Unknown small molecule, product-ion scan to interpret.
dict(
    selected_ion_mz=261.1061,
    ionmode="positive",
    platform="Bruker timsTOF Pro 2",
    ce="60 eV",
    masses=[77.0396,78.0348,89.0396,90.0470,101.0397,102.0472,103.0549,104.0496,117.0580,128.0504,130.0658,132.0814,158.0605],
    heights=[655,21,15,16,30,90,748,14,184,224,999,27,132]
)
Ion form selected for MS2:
[M+H]+
Determine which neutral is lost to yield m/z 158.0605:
C4H9NS
Candidate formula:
C14H16N2OS
Which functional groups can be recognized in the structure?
amide, thioether, pyridine
Predicted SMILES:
c1c(C(=O)NCC2CSC2)cn2cccc(C)c12
